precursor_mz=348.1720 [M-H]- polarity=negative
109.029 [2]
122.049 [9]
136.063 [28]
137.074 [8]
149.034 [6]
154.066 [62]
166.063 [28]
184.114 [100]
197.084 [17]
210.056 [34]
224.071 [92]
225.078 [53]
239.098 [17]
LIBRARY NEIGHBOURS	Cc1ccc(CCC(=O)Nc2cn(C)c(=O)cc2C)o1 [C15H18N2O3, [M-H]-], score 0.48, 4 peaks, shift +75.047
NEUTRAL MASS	349.1790
FORMULA	C21H23N3O2
FRAGMENTS	197.084 C13H11NO-, 184.114 C13H14N-, 166.063 C7H8N3O2-, 154.066 C11H8N-, 136.063 C7H8N2O-
SMILES	Cc1noc(C2CC2)c1NC(=O)N1C2C=C(c3ccccc3)CC1CC2
INSTRUMENT	Bruker timsTOF Pro 2
COLLISION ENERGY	40 eV
CCS	199.2
